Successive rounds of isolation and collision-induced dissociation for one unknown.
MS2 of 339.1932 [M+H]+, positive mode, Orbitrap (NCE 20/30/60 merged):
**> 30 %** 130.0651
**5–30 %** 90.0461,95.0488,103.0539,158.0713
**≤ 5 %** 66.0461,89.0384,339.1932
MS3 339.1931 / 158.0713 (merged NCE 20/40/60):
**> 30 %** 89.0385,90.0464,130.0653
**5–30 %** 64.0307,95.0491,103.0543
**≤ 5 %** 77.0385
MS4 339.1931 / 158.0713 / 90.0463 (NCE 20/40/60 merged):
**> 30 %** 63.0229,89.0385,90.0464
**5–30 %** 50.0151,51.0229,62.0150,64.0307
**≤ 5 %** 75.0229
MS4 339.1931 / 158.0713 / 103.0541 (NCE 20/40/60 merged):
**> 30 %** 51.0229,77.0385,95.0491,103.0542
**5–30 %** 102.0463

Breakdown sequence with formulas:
C18H23N6O+, minus C9H15N3O gives C9H8N3+, minus C2H2N3 gives C7H6+
C18H23N6O+, minus C9H15N3O gives C9H8N3+, minus CHN3 gives C8H7+
1. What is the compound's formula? C18H22N6O
2. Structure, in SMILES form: OC1CC(Cn2cccn2)CC1NCc1ccc(-n2ccnn2)cc1
